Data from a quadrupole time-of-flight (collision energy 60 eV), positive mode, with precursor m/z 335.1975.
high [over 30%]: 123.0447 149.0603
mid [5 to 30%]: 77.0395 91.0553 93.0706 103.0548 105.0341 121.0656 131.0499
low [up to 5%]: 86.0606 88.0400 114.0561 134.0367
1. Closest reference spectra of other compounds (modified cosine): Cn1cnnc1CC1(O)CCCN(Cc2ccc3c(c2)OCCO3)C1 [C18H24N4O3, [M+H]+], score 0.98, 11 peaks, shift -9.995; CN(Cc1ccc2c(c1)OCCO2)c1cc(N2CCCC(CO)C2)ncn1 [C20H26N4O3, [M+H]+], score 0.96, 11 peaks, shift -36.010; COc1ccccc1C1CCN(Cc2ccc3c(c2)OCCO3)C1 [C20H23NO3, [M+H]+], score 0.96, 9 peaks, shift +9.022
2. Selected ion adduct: [M+H]+
3. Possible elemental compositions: C19H22N6 (-1.1 ppm), C18H26N2O4 (+2.9 ppm), C8H25ClF2N10 (-5.4 ppm), C23H26O2 (-9.1 ppm); 28 CHNOPSFCl formulas within 10 ppm
4. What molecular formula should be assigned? C18H26N2O4
5. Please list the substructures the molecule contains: urea; benzene ring; morpholine
6. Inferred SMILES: c1cc(CNC(=O)N2CCOCC2CC(C)C)cc2c1OCCO2
